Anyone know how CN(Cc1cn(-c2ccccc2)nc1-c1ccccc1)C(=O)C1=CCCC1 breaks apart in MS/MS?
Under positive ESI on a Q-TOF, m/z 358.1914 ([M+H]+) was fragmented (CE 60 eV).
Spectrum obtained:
- mz:130.0659 int:100
- mz:77.0389 int:67 [C6H5+]
- mz:103.0550 int:49
- mz:95.0497 int:45 [C6H7O+]
- mz:104.0502 int:41 [C7H6N+]
- mz:232.0990 int:39 [C16H12N2+]
- mz:231.0921 int:36 [C16H11N2+]
- mz:117.0578 int:31
